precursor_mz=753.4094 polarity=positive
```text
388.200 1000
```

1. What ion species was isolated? [2M+Na]+
2. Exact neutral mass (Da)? 365.2103
3. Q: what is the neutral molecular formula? C22H27N3O2
4. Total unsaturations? 11
5. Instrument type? Bruker timsTOF Pro 2
6. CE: 20 eV
7. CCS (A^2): 274.1
